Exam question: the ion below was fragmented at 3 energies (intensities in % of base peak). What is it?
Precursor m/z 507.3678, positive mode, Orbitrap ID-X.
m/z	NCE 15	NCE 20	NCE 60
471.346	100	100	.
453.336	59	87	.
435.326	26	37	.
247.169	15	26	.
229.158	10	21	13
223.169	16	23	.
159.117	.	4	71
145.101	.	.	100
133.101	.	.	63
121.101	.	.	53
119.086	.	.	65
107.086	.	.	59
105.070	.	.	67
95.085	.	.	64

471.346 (C30H47O4+) is most intense at low collision energy but is overtaken by 145.101 (C11H13+) at high collision energy.
adduct	[M+H]+
fragments	471.346 C30H47O4+, 453.336 C30H45O3+, 435.326 C30H43O2+, 247.169 C16H23O2+, 229.158 C16H21O+, 223.169 C14H23O2+, 159.117 C12H15+, 145.101 C11H13+
formula	C30H50O6
class	Prenol lipids
np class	Terpenoids > Triterpenoids > Oleanane triterpenoids
smiles	CC1(C)CC2C3=CCC4C5(C)CCC(O)C(C)(CO)C5CCC4(C)C3(C)CC(O)C2(CO)C(O)C1O
